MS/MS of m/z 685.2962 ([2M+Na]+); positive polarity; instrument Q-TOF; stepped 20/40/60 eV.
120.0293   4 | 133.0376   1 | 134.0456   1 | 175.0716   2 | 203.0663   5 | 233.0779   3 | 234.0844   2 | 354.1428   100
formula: C17H21N3O4
fragments: 354.1428 C17H21N3NaO4+
groups: amide, benzene ring, morpholine
smiles: Cc1cccc(C)c1OCC(=O)N1CCOCC1c1nnc(C)o1
